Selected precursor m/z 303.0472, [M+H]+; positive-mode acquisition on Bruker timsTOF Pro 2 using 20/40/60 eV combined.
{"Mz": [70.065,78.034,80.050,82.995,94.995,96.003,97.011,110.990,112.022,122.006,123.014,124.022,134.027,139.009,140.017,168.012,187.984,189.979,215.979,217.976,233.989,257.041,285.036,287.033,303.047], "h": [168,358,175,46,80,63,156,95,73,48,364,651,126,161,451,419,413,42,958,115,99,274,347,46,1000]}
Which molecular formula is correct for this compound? C11H14N2O4S2. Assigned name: 2-{[5-(pyrrolidine-1-sulfonyl)pyridin-2-yl]sulfanyl}acetic acid. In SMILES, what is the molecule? O=C(O)CSc1ccc(S(=O)(=O)N2CCCC2)cn1.
